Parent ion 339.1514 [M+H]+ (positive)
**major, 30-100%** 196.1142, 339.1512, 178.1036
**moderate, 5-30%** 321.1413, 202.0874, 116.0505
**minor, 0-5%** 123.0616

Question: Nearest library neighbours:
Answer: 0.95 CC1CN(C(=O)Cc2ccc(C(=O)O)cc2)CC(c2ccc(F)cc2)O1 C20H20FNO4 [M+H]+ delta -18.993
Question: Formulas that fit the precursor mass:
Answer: C11H21F2N6O2P (+2.8 ppm), C20H19FN2O2 (+3.2 ppm), C17H23ClF4 (+5.0 ppm), C15H28ClO4P (+8.1 ppm), C18H27O2PS (-8.3 ppm); 51 CHNOPSFCl formulas within 10 ppm
Question: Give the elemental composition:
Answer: C20H19FN2O2
Question: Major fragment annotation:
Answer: 321.1413 C20H18FN2O+, 196.1142 C11H15FNO+, 178.1036 C11H13FN+
Question: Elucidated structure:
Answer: CC1CN(C(=O)Cc2ccc(C#N)cc2)CC(c2ccc(F)cc2)O1
Question: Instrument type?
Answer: Bruker timsTOF Pro 2
Question: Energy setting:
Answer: 20 eV
Question: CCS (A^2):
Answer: 190.3
